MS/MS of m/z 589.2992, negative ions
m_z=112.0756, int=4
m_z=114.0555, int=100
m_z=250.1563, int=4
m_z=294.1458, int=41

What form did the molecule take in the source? [2M-H]-
Q: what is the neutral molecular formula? C14H21N3O4
PRECURSOR_FORMULA: C28H41N6O8-
Main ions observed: 294.1458 C14H20N3O4-, 250.1563 C13H20N3O2-, 114.0555 C5H8NO2-, 112.0756 C6H10NO-
What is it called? 1-[4-(3-propyl-1,2,4-oxadiazol-5-yl)butanoyl]pyrrolidine-3-carboxylic acid
Enter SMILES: CCCc1noc(CCCC(=O)N2CCC(C(=O)O)C2)n1
MS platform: Bruker timsTOF Pro 2
Which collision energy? 60 eV
Collision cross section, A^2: 243.9
